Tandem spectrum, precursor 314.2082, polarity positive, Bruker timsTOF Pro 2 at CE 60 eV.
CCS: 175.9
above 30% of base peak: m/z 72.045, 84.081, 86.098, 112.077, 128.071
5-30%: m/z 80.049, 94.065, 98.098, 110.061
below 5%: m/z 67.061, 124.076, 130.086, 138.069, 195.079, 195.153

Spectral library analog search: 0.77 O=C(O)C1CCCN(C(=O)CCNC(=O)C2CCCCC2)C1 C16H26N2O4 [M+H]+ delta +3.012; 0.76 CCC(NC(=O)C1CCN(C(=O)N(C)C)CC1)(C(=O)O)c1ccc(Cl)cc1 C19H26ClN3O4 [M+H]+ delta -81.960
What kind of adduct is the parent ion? [M+H]+
Formula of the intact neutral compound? C15H27N3O4
Main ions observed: 128.071 C6H10NO2+; 112.077 C6H10NO+; 110.061 C6H8NO+; 94.065 C6H8N+; 86.098 C5H12N+; 84.081 C5H10N+; 80.049 C5H6N+; 72.045 C3H6NO+
In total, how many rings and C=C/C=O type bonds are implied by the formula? 4
Annotation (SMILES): CN(C)C(=O)N1CCCC(C(=O)NC(C(=O)O)C(C)(C)C)C1
Which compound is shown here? 2-{[1-(dimethylcarbamoyl)piperidin-3-yl]formamido}-3,3-dimethylbutanoic acid
